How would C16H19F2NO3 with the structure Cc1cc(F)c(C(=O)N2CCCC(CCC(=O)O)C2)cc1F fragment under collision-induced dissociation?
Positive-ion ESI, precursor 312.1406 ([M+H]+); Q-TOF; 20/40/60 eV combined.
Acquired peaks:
> 30 %:
155.0312
5–30 %:
127.0361	294.1308	312.1412
≤ 5 %:
101.0206	107.0300
